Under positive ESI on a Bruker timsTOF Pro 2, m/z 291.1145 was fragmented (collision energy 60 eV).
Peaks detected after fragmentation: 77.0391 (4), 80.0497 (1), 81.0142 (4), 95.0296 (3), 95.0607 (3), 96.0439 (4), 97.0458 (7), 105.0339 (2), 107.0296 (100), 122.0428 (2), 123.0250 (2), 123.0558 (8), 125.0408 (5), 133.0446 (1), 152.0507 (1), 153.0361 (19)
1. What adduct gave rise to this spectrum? [M+H]+
2. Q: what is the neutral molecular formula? C15H15FN2O3
3. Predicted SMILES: COc1ccc(NC(=O)c2ccc(CO)c(F)c2)c(C)n1
